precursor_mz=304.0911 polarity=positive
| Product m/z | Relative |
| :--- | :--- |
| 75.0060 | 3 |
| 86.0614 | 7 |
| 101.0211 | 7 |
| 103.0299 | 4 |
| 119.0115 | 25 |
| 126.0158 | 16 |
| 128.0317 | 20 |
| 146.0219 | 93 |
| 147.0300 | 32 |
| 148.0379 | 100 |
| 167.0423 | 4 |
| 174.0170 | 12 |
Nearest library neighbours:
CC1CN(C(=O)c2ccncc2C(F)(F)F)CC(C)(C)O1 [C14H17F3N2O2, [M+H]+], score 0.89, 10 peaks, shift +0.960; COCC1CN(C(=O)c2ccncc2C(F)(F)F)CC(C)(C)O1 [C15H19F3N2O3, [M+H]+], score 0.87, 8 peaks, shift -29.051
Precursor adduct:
[M+H]+
Anyone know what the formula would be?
C12H12F3N3O3
Product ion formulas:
148.0379 C6H5F3N+, 147.0300 C6H4F3N+, 146.0219 C6H3F3N+
Propose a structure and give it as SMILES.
NC(=O)C1CN(C(=O)c2ccncc2C(F)(F)F)CCO1
Instrument:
Bruker timsTOF Pro 2
Energy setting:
60 eV
CCS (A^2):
160.6
